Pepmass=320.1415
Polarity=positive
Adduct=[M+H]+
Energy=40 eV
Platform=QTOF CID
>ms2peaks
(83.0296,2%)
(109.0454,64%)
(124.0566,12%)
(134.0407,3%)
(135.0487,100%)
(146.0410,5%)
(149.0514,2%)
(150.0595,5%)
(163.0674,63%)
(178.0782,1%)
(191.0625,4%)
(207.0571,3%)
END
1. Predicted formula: C16H18FN3O3
2. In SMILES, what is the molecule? n1(CC(=O)NC2CCCC2)c(Cc2ccc(F)cc2)noc1=O
